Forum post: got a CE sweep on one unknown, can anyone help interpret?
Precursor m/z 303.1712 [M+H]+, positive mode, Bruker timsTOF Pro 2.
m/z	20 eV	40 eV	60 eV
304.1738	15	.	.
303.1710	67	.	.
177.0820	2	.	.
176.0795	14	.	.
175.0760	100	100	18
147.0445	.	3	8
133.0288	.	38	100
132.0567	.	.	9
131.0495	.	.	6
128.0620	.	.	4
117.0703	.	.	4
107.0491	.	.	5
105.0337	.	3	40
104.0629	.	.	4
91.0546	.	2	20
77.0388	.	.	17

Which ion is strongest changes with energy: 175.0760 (C11H11O2+) at the low end, 133.0288 (C8H5O2+) at the high end.
1. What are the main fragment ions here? 175.0760 C11H11O2+; 133.0288 C8H5O2+; 105.0337 C7H5O+; 91.0546 C7H7+; 77.0388 C6H5+
2. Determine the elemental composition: C17H22N2O3
3. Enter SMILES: CC1(C)COc2c(C(=O)N3CCC(CC(N)=O)C3)cccc21
